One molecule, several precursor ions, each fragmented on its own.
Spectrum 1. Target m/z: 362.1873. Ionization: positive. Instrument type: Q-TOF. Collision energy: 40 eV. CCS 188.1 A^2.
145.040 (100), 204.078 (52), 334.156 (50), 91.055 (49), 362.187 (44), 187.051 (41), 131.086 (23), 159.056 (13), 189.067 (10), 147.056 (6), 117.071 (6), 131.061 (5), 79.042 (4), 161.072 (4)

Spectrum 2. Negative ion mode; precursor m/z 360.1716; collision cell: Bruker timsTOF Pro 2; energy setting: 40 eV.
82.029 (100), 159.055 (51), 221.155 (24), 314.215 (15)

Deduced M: 361.1800 from 362.1873 as [M+H]+; 361.1789 from 360.1716 as [M-H]-.
What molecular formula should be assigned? C22H23N3O2
Identify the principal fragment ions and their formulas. from the [M-H]- precursor, 159.055 C9H7N2O-, 82.029 C4H4NO-
What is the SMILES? Cc1onc(-c2cccnc2)c1C(=O)NCC1(Cc2ccccc2)CCC1
